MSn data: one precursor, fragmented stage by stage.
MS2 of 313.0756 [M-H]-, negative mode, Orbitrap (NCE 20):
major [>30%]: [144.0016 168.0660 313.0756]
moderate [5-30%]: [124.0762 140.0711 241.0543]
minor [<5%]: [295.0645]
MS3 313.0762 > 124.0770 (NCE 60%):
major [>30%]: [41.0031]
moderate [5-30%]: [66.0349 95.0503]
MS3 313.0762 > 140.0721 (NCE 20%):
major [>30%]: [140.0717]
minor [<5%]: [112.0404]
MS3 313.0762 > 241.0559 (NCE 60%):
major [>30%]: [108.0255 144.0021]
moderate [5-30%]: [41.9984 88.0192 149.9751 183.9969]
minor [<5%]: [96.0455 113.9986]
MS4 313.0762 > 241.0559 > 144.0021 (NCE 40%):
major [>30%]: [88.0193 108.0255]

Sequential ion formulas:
C14H15ClFN2O3- -(C7H5ClFNO2)-> C7H10NO-
C14H15ClFN2O3- -(C7H5ClFNO)-> C7H10NO2-
C14H15ClFN2O3- -(C3H4O2)-> C11H11ClFN2O- -(C5H7NO)-> C6H4ClFN-
Neutral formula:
C14H16ClFN2O3
Elucidated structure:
CC1(C(=O)O)CCCN1CC(=O)Nc1ccc(F)cc1Cl
